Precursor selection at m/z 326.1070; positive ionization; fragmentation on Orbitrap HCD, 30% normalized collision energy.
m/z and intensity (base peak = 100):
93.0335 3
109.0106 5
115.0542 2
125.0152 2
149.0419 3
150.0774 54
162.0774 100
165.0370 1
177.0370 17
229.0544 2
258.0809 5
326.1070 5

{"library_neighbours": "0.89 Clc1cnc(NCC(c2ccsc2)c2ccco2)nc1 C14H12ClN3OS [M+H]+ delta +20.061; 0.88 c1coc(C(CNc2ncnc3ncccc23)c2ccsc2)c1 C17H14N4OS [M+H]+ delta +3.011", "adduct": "[M+H]+", "formula": "C16H15N5OS", "smiles": "Cn1cnc2c(NCC(c3ccsc3)c3ccco3)ncnc21"}
